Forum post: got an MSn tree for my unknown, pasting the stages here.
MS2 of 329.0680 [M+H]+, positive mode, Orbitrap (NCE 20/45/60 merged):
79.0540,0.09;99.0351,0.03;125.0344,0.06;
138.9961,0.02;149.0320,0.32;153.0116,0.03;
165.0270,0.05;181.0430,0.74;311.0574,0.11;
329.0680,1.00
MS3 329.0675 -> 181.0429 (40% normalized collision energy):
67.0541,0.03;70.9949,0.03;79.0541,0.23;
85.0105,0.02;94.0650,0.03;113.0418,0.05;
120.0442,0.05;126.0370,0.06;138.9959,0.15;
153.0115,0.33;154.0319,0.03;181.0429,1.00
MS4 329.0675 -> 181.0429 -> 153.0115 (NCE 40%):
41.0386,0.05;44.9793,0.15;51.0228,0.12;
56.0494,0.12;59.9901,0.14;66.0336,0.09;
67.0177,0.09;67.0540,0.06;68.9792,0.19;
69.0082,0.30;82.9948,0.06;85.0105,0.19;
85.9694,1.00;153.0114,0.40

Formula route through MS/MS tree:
C13H12F3N4OS+ -(C5H3F3N2)-> C8H9N2OS+ -(C2H4)-> C6H5N2OS+
- Which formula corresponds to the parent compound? C13H11F3N4OS
- Predicted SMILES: c12sc(NC(=O)c3nccc(C(F)(F)F)n3)nc1CCCC2
